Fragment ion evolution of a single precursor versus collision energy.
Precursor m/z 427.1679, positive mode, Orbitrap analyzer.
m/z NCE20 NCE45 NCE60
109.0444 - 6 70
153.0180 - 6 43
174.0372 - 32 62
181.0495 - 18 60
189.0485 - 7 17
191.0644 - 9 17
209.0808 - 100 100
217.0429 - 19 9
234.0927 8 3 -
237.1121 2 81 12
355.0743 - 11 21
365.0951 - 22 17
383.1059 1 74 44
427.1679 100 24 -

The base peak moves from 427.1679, C23H27N2O4S+, at the lowest energy to 209.0808, C11H13O4+, at the highest.
Ionized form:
[M+H]+
Give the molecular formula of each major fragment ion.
383.1059 C20H19N2O4S+; 365.0951 C20H17N2O3S+; 237.1121 C13H17O4+; 217.0429 C11H9N2OS+; 209.0808 C11H13O4+; 191.0644 C10H11N2S+; 189.0485 C10H9N2S+; 174.0372 C10H8NS+
What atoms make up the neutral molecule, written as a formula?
C23H26N2O4S
Structure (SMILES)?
c1c(C(=O)NCc2cncc(-c3ccsc3)c2)cc(OCC)c(OCC)c1OCC
